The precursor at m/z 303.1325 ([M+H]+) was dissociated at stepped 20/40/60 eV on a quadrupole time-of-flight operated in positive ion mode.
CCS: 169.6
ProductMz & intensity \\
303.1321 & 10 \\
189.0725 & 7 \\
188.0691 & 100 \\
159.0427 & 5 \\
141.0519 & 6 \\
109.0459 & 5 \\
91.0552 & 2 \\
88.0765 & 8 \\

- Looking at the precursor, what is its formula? C14H18F3N2O2+
- Major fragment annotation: 188.0691 C9H9F3N+, 159.0427 C8H6F3+, 88.0765 C4H10NO+
- Neutral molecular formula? C14H17F3N2O2
- Which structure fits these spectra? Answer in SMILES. Cc1ccc(NCC(=O)N2CCOCC2)cc1C(F)(F)F
